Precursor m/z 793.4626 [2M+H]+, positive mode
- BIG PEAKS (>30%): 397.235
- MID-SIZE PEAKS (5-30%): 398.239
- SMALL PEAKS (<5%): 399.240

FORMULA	C21H28N6O2
FRAGMENTS	397.235 C21H29N6O2+
INSTRUMENT	Bruker timsTOF Pro 2
COLLISION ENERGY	40 eV
CCS	269.7
